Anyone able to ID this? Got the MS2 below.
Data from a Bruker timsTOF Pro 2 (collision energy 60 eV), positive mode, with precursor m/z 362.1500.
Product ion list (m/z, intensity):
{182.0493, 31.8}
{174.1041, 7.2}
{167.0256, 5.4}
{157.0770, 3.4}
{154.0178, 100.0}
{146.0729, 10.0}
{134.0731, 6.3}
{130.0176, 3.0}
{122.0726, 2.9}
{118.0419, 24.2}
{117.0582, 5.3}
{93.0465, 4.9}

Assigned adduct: [M+H]+. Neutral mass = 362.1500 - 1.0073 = 361.1427 Da.
Of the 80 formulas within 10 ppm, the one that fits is C16H20ClN7O (+2.6 ppm, RDBE 10).
Product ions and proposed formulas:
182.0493 C8H9ClN3+, loss of C8H12N4O
154.0178 C6H5ClN3+, loss of C10H16N4O
130.0176 C4H5ClN3+, loss of C12H16N4O
Suggested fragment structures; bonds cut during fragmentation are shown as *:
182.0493 *CCC(C*)Nc1ncncc1Cl
130.0176 *Nc1ncncc1Cl
This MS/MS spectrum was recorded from CNC(=O)c1nc(C)c(C)c(N2CCC(Nc3ncncc3Cl)C2)n1, which has the formula C16H20ClN7O.
